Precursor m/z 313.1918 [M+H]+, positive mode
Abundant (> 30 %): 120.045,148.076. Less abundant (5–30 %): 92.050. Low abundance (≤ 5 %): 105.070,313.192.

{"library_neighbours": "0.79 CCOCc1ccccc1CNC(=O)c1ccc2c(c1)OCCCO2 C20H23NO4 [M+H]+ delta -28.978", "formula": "C19H24N2O2", "fragments": "148.076 C9H10NO+, 120.045 C7H6NO+, 92.050 C6H6N+", "rdbe": "9", "smiles": "Cc1cccc(CC(CO)NC(=O)c2cc[nH]c2C2CCC2)c1", "instrument": "Bruker timsTOF Pro 2", "collision_energy": "20/40/60 eV combined", "ccs": "177.3"}
